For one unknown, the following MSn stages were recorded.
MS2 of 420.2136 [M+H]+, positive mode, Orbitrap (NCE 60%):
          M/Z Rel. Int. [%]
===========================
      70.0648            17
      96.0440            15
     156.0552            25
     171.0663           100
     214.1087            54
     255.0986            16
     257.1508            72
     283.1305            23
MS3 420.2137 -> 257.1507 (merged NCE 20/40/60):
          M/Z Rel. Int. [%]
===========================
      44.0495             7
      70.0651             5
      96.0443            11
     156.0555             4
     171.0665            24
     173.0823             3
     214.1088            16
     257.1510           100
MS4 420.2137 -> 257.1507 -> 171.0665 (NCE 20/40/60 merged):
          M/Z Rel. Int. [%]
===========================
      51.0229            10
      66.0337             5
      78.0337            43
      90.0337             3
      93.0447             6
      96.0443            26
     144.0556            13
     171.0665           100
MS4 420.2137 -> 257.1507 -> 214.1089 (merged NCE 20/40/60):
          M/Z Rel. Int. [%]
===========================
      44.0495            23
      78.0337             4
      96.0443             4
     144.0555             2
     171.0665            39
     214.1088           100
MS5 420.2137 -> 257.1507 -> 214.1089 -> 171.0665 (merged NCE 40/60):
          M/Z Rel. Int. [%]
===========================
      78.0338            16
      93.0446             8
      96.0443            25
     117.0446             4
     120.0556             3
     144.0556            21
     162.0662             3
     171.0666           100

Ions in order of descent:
C22H26N7O2+ -(C9H9NO2)-> C13H17N6+ -(C4H10N2)-> C9H7N4+
C22H26N7O2+ -(C9H9NO2)-> C13H17N6+ -(C2H5N)-> C11H12N5+ -(C2H5N)-> C9H7N4+
What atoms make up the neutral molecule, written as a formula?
C22H25N7O2
Structure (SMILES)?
c1c(C)ccc(OC)c1NC(=O)N1CCN(c2ccc(Nc3ccccn3)nn2)CC1
